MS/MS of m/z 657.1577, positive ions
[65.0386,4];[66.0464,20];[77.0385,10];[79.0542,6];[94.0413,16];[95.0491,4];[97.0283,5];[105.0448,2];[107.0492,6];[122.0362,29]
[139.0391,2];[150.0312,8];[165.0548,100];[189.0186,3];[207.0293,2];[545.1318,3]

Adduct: [M+H]+. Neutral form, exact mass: 656.1490. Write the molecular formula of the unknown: C30H28N2O15. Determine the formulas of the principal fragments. 165.0548 C9H9O3+, 122.0362 C7H6O2+, 94.0413 C6H6O+, 77.0385 C6H5+, 66.0464 C5H6+. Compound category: Nucleosides, nucleotides, and analogues / Pyrimidine nucleosides. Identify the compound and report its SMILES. C=C(Oc1cc(C(=O)OCC2OC(n3ccc(=O)[nH]c3=O)C(OC(C)=O)C2OC(=O)c2c(C)cc(O)cc2OC)ccc1O)C(=O)O. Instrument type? Orbitrap ID-X, MSn scans merged into one pseudo-MS2. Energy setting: merged NCE 15/20/40/60.
